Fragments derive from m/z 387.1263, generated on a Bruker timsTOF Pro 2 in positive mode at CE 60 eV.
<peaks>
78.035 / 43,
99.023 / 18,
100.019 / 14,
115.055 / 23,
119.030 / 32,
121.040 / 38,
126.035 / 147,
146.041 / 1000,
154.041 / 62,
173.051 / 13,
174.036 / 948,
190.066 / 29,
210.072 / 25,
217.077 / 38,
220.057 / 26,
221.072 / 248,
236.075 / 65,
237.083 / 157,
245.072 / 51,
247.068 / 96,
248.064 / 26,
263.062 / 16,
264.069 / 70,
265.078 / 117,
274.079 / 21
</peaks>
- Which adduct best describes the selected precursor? [M+H]+
- Formula: C22H15FN4O2
- Can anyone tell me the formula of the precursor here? C22H16FN4O2+
- Can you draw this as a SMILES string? O=C(Nc1ccccn1)c1cccc(NC(=O)c2cc(F)cc3cccnc23)c1
